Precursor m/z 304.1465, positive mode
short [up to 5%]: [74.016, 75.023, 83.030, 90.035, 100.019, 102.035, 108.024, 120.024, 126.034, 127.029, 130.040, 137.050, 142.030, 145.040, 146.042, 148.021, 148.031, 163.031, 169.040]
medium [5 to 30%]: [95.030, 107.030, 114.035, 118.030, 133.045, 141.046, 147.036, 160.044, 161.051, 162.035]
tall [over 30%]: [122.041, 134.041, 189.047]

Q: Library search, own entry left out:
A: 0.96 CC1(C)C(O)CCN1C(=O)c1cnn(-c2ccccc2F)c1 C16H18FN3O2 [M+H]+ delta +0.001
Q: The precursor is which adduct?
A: [M+H]+
Q: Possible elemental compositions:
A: C15H23ClFNO2 (-3.0 ppm), C16H18FN3O2 (+3.0 ppm), C13H19F6N (-9.7 ppm); 28 CHNOPSFCl formulas within 10 ppm
Q: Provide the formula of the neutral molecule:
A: C16H18FN3O2
Q: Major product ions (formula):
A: 189.047 C10H6FN2O+, 161.051 C9H6FN2+, 160.044 C9H5FN2+, 146.042 C9H5FN+, 95.030 C6H4F+
Q: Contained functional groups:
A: amide; alcohol; benzene ring; piperidine; pyrazole; aryl fluoride
Q: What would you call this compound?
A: (2S,4S)-1-[1-(2-fluorophenyl)-1H-pyrazole-4-carbonyl]-2-methylpiperidin-4-ol
Q: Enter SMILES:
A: CC1CC(O)CCN1C(=O)c1cnn(-c2ccccc2F)c1
Q: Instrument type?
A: Bruker timsTOF Pro 2
Q: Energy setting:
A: 60 eV
Q: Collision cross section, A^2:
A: 172.2
